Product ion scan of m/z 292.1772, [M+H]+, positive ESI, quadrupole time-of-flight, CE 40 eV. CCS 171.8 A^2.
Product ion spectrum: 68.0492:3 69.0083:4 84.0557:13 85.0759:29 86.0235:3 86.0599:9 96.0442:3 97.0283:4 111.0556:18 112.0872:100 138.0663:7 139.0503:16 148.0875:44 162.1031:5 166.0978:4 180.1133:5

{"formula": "C14H21N5O2", "groups": "amide; pyrazole", "smiles": "CCCc1noc(CCCC(=O)Nc2cc(CC)n[nH]2)n1"}
